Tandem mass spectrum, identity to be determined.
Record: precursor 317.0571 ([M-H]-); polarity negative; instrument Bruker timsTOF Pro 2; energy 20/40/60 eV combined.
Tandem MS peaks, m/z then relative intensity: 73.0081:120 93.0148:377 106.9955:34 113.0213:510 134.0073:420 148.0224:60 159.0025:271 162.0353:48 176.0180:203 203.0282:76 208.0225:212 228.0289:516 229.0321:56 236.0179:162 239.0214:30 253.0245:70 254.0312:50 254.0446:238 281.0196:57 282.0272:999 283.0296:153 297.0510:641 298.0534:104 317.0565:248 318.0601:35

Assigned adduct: [M-H]-. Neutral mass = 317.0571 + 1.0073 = 318.0644 Da.
10 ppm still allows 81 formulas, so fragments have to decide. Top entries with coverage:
C10H11F5N2O4 +1.5 ppm, 90%
C16H12F2N2OS +1.7 ppm, 93%
C13H13F3N2O2S -1.9 ppm, 82%
Coverage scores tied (C16H12F2N2OS, C10H11F5N2O4); formula set to C16H12F2N2OS (+1.7 ppm, RDBE 11).
Fragment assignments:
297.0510 C16H10FN2OS-, loss of hydrogen fluoride (FH)
282.0272 C15H7FN2OS-, loss of CH4F
203.0282 C10H7N2OS-, loss of C6H4F2
176.0180 C9H6NOS-, loss of C7H5F2N
159.0025 C8H3N2S-, loss of C8H8F2O
134.0073 C7H4NS-, loss of C9H7F2NO
113.0213 C6H3F2-, loss of C10H8N2OS
93.0148 C6H2F-, loss of C10H9FN2OS
73.0081 C6H-, loss of C10H10F2N2OS
Which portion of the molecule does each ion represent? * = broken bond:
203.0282 *C(C)NC(=O)c1ccc2ncsc2c1
134.0073 *c1ccc2ncsc2c1
113.0213 *c1cccc(F)c1F
Verdict: CC(NC(=O)c1ccc2ncsc2c1)c1cccc(F)c1F (formula C16H12F2N2OS).
